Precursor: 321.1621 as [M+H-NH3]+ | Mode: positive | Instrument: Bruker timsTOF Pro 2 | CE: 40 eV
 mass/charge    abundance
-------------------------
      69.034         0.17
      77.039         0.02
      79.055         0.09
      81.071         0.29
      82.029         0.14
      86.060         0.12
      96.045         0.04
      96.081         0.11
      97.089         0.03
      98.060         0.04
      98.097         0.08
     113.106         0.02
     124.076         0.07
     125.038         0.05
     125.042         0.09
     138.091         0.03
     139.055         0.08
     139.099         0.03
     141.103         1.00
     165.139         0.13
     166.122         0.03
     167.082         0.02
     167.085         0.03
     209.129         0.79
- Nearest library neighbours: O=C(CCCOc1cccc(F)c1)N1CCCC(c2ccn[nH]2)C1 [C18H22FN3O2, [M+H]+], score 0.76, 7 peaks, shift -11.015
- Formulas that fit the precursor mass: C18H28NO3P (+2.1 ppm), C17H24FN3O3 (+3.6 ppm), C11H25FN7O2P (+6.6 ppm), C15H32NO3PS (-7.9 ppm), C15H24ClN7 (+9.5 ppm); 31 CHNOPSFCl formulas within 10 ppm
- Elemental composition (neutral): C17H24FN3O3
- Loss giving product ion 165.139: C7H5FO3
- how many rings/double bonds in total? 7
- Which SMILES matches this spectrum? NC(=O)NCC1CCCCN1C(=O)CCCOc1ccccc1F
- Library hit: ({1-[4-(2-fluorophenoxy)butanoyl]piperidin-2-yl}methyl)urea
